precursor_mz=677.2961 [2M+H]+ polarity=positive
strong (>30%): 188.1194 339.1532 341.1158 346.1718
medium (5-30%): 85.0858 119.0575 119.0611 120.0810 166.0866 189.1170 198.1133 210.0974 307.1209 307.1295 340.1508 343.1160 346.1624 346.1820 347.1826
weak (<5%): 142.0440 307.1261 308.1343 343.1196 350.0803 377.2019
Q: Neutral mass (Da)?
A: 338.1442
Q: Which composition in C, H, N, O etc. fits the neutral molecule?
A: C17H20F2N2O3
Q: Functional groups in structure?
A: amide; lactam; methoxy; benzene ring; piperidine; aryl fluoride
Q: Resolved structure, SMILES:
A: C1(C(=O)N2CCC(OC)CC2)CC(=O)N(c2ccc(F)cc2F)C1
Q: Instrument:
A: Bruker timsTOF Pro 2
Q: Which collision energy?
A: stepped 20/40/60 eV
Q: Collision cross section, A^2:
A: 252.7
